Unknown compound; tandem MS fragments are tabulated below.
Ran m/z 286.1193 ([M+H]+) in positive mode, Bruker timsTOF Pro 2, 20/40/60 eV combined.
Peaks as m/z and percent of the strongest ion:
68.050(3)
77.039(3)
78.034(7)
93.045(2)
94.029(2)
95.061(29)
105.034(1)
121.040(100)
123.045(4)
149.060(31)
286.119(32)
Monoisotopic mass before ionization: 285.1113. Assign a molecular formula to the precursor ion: C15H16N3O3+. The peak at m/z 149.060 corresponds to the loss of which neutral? C6H7N3O. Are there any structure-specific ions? 77.039 = phenyl. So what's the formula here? C15H15N3O3. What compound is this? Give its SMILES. O=C(NCc1ccc2c(c1)OCCO2)Nc1cccnc1.
